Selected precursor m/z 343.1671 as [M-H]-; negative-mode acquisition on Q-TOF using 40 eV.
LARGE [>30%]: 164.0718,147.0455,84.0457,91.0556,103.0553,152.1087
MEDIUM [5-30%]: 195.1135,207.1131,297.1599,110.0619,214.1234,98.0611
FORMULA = C19H24N2O4
GROUPS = carboxylic acid; amide; benzene ring; piperidine
SMILES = O=C(NC(Cc1ccccc1)C(=O)O)C1CCN(C(=O)C2CC2)CC1
